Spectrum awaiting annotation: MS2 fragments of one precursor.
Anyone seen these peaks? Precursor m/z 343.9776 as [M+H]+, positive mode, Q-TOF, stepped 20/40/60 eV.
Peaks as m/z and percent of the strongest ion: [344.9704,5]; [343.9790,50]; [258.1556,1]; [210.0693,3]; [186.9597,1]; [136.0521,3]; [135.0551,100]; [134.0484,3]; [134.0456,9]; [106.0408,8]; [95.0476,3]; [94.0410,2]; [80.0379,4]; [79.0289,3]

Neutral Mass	342.9698
Precursor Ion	C11H8Cl2N5O2S+
Fragments	134.0456 C5H4N5+
Formula	C11H7Cl2N5O2S
Rdbe	10
Groups	aniline nitrogen, sulfonamide, benzene ring, pyrimidine, aryl chloride
Name	2,6-dichloro-N-{[1,2,4]triazolo[1,5-a]pyrimidin-2-yl}benzene-1-sulfonamide
Smiles	c1ccn2nc(NS(=O)(=O)c3c(Cl)cccc3Cl)nc2n1
